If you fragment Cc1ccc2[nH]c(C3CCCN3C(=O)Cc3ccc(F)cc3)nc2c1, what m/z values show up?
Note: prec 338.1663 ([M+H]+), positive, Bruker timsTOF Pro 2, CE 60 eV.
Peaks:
(70.066; 65) C4H8N+
(77.039; 36) C6H5+
(79.055; 41)
(106.065; 81) C7H8N+
(109.045; 134) C7H6F+
(118.056; 40)
(133.076; 387) C8H9N2+
(145.076; 85) C9H9N2+
(146.084; 68) C9H10N2+
(155.061; 71) C10H7N2+
(168.071; 29)
(169.076; 177) C11H9N2+
(170.084; 999) C11H10N2+
(173.108; 34) C11H13N2+
(183.092; 160) C12H11N2+
(185.107; 407) C12H13N2+
